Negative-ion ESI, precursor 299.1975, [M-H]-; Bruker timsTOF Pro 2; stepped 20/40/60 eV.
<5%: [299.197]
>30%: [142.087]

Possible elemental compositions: C15H28N2O4 (-0.4 ppm), C13H27F3N2O2 (+7.7 ppm), C13H25FN6O (-8.7 ppm); 10 CHNOPSFCl formulas within 10 ppm. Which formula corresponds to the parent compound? C15H28N2O4. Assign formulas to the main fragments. 142.087 C7H12NO2-. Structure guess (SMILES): O(C)C(CC)(CC)CNC(=O)N1CCC(C)C(C(=O)O)C1.
